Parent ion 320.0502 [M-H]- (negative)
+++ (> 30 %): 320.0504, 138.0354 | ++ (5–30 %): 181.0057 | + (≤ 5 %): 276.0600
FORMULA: C16H13ClFNO3
NEUTRAL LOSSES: CO2 (carbon dioxide) to 276.0600
SMILES: O=C(O)CC(NC(=O)c1ccc(F)cc1)c1cccc(Cl)c1
INSTRUMENT: Bruker timsTOF Pro 2
COLLISION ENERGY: 20 eV
CCS: 176.1
